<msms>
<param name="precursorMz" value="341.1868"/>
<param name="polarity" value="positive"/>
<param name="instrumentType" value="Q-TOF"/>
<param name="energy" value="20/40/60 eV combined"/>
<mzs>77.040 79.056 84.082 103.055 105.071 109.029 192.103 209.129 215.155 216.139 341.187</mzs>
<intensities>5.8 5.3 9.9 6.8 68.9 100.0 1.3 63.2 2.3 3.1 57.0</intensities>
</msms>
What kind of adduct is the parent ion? [M+H]+
Monoisotopic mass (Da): 340.1787
Give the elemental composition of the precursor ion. C20H25N2O3+
Which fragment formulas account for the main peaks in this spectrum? 216.139 C14H18NO+, 209.129 C11H17N2O2+, 109.029 C6H5O2+, 105.071 C8H9+, 103.055 C8H7+, 84.082 C5H10N+, 79.056 C6H7+, 77.040 C6H5+
Note: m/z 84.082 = C5H10N+
How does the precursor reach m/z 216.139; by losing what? C6H7NO2
What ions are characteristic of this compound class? 84.082 = tetrahydropyridinium (piperidine type); 77.040 = phenyl
Molecular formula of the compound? C20H24N2O3
Calculate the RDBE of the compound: 10
Which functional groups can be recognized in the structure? amide; benzene ring; piperidine; furan
Translate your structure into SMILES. Cc1occc1C(=O)NC1CCN(C(=O)C(C)c2ccccc2)CC1
